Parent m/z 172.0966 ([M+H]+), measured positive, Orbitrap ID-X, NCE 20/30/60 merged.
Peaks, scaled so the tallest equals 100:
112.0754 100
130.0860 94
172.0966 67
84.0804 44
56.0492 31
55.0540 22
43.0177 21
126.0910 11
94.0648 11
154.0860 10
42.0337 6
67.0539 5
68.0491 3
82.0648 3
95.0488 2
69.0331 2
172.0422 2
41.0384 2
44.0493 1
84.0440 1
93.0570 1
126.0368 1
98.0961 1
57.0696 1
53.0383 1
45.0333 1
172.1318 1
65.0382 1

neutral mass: 171.0895
precursor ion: C8H14NO3+
fragments: 130.0860 C6H12NO2+, 112.0754 C6H10NO+, 84.0804 C5H10N+, 56.0492 C3H6N+, 55.0540 C4H7+
neutral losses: C2H2O (ketene) to 130.0860
diagnostic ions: 84.0804 = tetrahydropyridinium (piperidine type)
formula: C8H13NO3
rdbe: 3
groups: carboxylic acid, amide, piperidine
smiles: C1CC(C(=O)O)CCN1C(C)=O
